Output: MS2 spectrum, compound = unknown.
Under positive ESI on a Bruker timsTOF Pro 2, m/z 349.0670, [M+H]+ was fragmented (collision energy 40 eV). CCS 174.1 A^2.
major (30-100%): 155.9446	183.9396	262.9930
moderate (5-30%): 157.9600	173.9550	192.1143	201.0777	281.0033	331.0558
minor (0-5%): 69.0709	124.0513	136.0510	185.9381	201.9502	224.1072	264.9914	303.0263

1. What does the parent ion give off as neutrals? H2O (water) to 331.0558
2. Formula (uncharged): C15H17BrN4O
3. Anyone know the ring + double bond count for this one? 9
4. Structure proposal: Cc1cc(NC(=O)c2ncccc2Br)nn1C(C)C1CC1
